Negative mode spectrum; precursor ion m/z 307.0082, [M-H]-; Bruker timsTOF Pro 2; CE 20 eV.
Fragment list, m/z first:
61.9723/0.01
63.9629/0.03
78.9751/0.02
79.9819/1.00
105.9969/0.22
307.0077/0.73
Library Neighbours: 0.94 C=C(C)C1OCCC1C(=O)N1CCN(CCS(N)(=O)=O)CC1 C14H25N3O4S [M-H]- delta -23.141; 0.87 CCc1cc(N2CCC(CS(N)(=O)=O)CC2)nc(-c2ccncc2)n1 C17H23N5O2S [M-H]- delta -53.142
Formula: C11H14Cl2N2O2S
Fragments: 105.9969 C2H4NO2S-, 79.9819 H2NO2S-
Groups: tertiary amine; sulfonamide; benzene ring; aryl chloride
Smiles: NS(=O)(=O)CCN1CCc2cc(Cl)cc(Cl)c2C1
Name: 2-(6,8-dichloro-1,2,3,4-tetrahydroisoquinolin-2-yl)ethane-1-sulfonamide
